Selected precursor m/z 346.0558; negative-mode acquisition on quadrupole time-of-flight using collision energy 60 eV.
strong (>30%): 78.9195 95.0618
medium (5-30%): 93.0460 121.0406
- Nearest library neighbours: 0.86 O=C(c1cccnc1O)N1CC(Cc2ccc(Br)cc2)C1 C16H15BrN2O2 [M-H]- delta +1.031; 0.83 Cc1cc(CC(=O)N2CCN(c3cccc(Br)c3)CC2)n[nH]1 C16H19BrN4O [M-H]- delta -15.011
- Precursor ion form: [M-H]-
- If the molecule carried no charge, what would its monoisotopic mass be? 347.0633
- What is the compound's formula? C16H18BrN3O
- Precursor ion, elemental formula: C16H17BrN3O-
- Product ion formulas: 121.0406 C6H5N2O-; 95.0618 C5H7N2-; 93.0460 C5H5N2-; 78.9195 Br-
- Which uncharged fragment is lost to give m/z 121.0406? C10H12BrN
- Do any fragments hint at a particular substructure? 78.9195 = bromide
- Functional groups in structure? amide; benzene ring; pyrazole; aryl bromide
- Annotation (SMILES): Cc1cc(CC(=O)NC2(c3ccc(Br)cc3)CCC2)n[nH]1
